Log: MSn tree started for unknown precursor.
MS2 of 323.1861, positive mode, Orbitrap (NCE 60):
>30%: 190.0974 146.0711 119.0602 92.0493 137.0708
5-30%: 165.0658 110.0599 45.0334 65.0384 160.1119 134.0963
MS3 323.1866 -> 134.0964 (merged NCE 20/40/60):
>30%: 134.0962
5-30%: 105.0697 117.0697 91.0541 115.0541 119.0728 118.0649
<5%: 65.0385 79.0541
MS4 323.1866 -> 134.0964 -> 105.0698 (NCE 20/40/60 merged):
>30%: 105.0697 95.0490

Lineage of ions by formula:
C19H23N4O+ -(C10H11N3O)-> C9H12N+ -(CH3N)-> C8H9+
1. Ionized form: [M+H]+
2. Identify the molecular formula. C19H22N4O
3. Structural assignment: O=C(NCCN1CCc2ccccc2C1)c1cc(C2CC2)ncn1
